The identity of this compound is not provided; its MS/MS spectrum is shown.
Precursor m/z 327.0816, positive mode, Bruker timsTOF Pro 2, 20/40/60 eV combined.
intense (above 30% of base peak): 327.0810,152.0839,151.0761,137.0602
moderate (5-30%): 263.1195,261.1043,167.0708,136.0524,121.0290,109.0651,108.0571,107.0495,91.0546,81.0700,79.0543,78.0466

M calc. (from [M+H]+): 327.0816 - 1.0073 = 326.0743 Da
formula_candidates=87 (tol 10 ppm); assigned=C14H15FN2O4S; error=+2.0 ppm; rdbe=8
Subformula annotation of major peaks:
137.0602 C8H9O2+, loss of C6H7FN2O2S
136.0524 C8H8O2+, loss of C6H8FN2O2S
109.0651 C7H9O+, loss of C7H7FN2O3S
108.0571 C7H8O+, loss of C7H8FN2O3S
107.0495 C7H7O+, loss of C7H9FN2O3S
91.0546 C7H7+, loss of C7H9FN2O4S
Identified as COc1cc(C)c(S(=O)(=O)Nc2ccc(F)cn2)cc1OC (molecular formula C14H15FN2O4S).
